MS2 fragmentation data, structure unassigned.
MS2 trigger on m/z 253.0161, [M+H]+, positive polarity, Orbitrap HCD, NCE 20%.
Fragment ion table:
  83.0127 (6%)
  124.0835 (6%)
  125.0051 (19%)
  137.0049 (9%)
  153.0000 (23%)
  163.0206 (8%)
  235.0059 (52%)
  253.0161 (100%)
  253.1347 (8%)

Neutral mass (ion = [M+H]+): 253.0161 - 1.0073 = 252.0088 Da.
How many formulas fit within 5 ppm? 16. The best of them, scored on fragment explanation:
C9H10F2O2S2 -0.8 ppm, 88%
C11H8O5S -1.7 ppm, 95%
C10H6FN2O3P -4.7 ppm, 65%
Most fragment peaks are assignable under C11H8O5S, so it is kept (-1.7 ppm, RDBE 8).
Fragments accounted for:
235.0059 C11H7O4S+, loss of water (H2O)
163.0206 C9H7OS+, loss of C2H2O4
125.0051 C6H5OS+, loss of C5H4O4
83.0127 C4H3O2+, loss of C7H6O3S
Each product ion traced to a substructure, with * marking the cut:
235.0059 *C(=O)c1ccoc1S(=O)(=O)c1ccccc1
Formula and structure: C11H8O5S; O=C(O)c1ccoc1S(=O)(=O)c1ccccc1
